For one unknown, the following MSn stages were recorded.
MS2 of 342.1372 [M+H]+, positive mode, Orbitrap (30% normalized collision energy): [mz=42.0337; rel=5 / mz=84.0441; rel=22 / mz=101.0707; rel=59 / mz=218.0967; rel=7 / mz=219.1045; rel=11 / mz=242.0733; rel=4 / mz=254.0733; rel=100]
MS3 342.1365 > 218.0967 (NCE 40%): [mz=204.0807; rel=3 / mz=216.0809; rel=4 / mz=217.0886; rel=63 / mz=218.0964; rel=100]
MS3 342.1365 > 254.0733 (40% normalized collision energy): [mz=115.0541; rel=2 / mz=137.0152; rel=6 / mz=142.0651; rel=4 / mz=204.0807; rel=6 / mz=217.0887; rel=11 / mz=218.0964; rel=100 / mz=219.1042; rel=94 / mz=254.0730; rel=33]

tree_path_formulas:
C19H21ClN3O+ -(C3H9ClN2O)-> C16H12N+
C19H21ClN3O+ -(C3H8N2O)-> C16H13ClN+
Question: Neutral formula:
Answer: C19H20ClN3O
Question: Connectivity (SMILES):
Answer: NC(=O)CCNCC(c1ccccc1Cl)c1c[nH]c2ccccc12
